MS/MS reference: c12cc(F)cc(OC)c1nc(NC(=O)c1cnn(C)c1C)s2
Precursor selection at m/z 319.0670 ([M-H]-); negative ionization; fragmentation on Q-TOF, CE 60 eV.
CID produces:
(272.014 3%)
(256.040 5%)
(255.031 4%)
(246.013 6%)
(218.009 20%)
(218.003 5%)
(208.990 10%)
(208.982 31%)
(180.989 79%)
(167.992 12%)
(155.993 25%)
(153.977 100%)
(152.993 28%)
(133.995 6%)
(132.988 3%)
(128.981 3%)
(126.966 96%)
(125.982 22%)
(105.976 11%)
(98.971 5%)
Collision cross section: 175.6
